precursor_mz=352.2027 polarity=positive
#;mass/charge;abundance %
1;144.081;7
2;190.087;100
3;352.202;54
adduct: [M+H]+
formula: C21H25N3O2
fragments: 190.087 C11H12NO2+, 144.081 C10H10N+
rdbe: 11
smiles: O=C(c1ccccc1N1CCOCC1)N1CCN(c2ccccc2)CC1
name: 4-[2-(4-phenylpiperazine-1-carbonyl)phenyl]morpholine
instrument: Bruker timsTOF Pro 2
collision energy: 20 eV
ccs: 181.0
